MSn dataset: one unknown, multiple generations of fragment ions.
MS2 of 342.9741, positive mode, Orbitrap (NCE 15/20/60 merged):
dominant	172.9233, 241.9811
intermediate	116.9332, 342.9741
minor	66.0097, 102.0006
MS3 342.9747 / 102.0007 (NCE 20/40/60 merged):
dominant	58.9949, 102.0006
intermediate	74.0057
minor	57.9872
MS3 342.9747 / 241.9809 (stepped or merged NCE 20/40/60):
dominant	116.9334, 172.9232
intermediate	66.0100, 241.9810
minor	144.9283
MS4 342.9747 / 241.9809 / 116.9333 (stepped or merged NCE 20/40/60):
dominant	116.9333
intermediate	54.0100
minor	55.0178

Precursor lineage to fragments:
C12H12BrN2O3S+, minus C9H8BrNO2 gives C3H4NOS+
C12H12BrN2O3S+, minus C3H3NOS gives C9H9BrNO2+, minus C6H7NO2 gives C3H2Br+
{"adduct": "[M+H]+", "formula": "C12H11BrN2O3S", "smiles": "O=C(c1ccc(Br)o1)N1CCC(Oc2nccs2)C1"}
